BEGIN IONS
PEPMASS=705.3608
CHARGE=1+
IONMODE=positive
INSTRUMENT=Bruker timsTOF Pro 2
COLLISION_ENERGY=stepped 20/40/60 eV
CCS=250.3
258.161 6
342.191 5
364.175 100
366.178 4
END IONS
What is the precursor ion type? [2M+Na]+
Molecular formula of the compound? C18H23N5O2
Can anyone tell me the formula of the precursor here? C36H46N10NaO4+
Annotate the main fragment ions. 364.175 C18H23N5NaO2+; 258.161 C15H20N3O+
Number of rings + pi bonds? 10
Which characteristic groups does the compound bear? lactam; tertiary amine; benzene ring; piperazine
Compound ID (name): 3-{4-[(5-methyl-1,3,4-oxadiazol-2-yl)methyl]piperazin-1-yl}-1-phenylpyrrolidin-2-one
Best-matching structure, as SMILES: c1ccc(N2CCC(N3CCN(Cc4nnc(C)o4)CC3)C2=O)cc1
